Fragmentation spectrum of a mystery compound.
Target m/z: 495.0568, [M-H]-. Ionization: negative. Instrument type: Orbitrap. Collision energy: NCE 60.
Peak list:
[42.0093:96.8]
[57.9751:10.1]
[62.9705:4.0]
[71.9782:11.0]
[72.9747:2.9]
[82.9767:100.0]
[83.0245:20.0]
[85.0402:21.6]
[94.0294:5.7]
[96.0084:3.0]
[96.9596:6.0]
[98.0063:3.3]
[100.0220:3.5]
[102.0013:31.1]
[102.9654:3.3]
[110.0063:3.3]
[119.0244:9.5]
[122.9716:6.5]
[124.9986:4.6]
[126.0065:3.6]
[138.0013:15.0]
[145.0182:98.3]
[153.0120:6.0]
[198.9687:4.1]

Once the [M-H]- adduct is accounted for, M = 495.0568 + 1.0073 = 496.0641 Da.
Tolerance 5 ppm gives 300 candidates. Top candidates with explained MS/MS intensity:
C13H20F3N4O9PS 0.0 ppm, 100%
C18H14F6N4O4S +0.2 ppm, 100%
C17H15F2N8O4PS -0.4 ppm, 100%
C15H18F2N6O7S2 -1.1 ppm, 100%
Product-ion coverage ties C15H18F2N6O7S2 with C18H14F6N4O4S; formula assigned as C15H18F2N6O7S2 (-1.1 ppm, RDBE 9).
With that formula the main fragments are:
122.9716 C3HF2OS-, loss of C12H16N6O6S
85.0402 C3H5N2O-, loss of C12H12F2N4O6S2
83.0245 C3H3N2O-, loss of C12H14F2N4O6S2
82.9767 CHF2S-, loss of C14H16N6O7S
57.9751 CNS-, loss of C14H17F2N5O7S
Fragment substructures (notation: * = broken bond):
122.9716 *C(=O)CSC(F)F
82.9767 *SC(F)F
These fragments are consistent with Flomoxef, C15H18F2N6O7S2 (COC1(NC(=O)CSC(F)F)C(=O)N2C(C(=O)O)=C(CSc3nnnn3CCO)COC21).
Compound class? Organic acids and derivatives > Carboxylic acids and derivatives > Amino acids, peptides, and analogues
